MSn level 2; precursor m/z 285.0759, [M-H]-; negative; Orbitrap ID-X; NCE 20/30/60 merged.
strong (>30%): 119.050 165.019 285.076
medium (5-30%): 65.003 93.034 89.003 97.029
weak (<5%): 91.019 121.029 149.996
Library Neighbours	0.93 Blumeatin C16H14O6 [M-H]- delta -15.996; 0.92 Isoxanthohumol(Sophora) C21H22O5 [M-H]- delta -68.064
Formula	C16H14O5
Fragments	165.019 C8H5O4-; 119.050 C8H7O-; 97.029 C5H5O2-; 93.034 C6H5O-; 89.003 C6HO-
Groups	ketone; phenol; methoxy; benzene ring
Smiles	COc1cc(O)c2c(c1)OC(c1ccc(O)cc1)CC2=O
Name	Sakuranetin
